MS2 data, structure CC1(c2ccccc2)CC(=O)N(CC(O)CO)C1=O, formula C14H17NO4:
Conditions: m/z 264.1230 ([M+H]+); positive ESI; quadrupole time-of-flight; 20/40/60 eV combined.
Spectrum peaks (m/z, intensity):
abundant (over 30%): 91.055	117.070	119.086	120.082	190.087	246.113
less abundant (5 to 30%): 115.055	218.118
